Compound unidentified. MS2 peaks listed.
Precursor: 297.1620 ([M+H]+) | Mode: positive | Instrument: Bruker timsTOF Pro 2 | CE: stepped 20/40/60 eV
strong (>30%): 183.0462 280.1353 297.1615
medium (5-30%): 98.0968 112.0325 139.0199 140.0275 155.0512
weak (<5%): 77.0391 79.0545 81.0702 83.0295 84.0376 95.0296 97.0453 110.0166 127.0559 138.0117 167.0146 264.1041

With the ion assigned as [M+H]+, the free molecule has mass 297.1620 - 1.0073 = 296.1547.
We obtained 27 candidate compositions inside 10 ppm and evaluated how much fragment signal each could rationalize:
C15H21FN2O3 +3.7 ppm, 99%
C11H20N8S +5.3 ppm, 95%
C10H22ClFN6O +6.6 ppm, 92%
C18H20N2O2 +7.6 ppm, 94%
Unlike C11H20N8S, C15H21FN2O3 can explain m/z 95.0296, namely as C6H4F+.
Highest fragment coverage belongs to C15H21FN2O3, which deviates by +3.7 ppm and has RDBE 6.
Identify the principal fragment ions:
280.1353 C15H19FNO3+, loss of ammonia (H3N)
264.1041 C14H15FNO3+, loss of CH7N
183.0462 C9H8FO3+, loss of C6H14N2
155.0512 C8H8FO2+, loss of C7H14N2O
140.0275 C7H5FO2+, loss of C8H17N2O
139.0199 C7H4FO2+, loss of C8H18N2O
112.0325 C6H5FO+, loss of C9H17N2O2
98.0968 C6H12N+, loss of C9H10FNO3
77.0391 C6H5+, loss of C9H17FN2O3; phenyl
Product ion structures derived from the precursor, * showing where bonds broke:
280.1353 *CC1CCCCN1C(=O)c1cc(OC)c(OC)cc1F
264.1041 *C1CCCCN1C(=O)c1cc(OC)c(OC)cc1F
183.0462 *C(=O)c1cc(OC)c(OC)cc1F
155.0512 *c1cc(OC)c(OC)cc1F
Note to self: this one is COc1cc(F)c(C(=O)N2CCCCC2CN)cc1OC, C15H21FN2O3.
